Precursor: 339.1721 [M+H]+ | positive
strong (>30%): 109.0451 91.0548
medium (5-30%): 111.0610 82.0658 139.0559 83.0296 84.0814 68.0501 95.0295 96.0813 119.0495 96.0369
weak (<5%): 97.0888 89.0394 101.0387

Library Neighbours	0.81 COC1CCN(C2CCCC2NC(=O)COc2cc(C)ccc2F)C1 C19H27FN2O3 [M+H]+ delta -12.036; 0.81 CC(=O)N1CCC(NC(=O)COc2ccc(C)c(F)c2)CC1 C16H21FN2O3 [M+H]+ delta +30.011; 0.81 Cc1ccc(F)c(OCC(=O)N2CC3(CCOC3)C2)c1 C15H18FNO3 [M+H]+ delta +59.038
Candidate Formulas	C17H23FN2O4 (+1.9 ppm), C14H28Cl2N4O (+2.4 ppm), C17H24ClFN4 (-7.5 ppm), C14H27FN2O4S (-8.1 ppm); 44 CHNOPSFCl formulas within 10 ppm
Formula	C17H23FN2O4
Precursor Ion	C17H24FN2O4+
Fragments	139.0559 C8H8FO+, 111.0610 C7H8F+, 109.0451 C7H6F+, 91.0548 C7H7+, 82.0658 C5H8N+
Smiles	Cc1ccc(F)c(OCC(=O)N2CCC(N(C)CC(=O)O)CC2)c1
Instrument	Bruker timsTOF Pro 2
Collision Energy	60 eV
Ccs	178.8
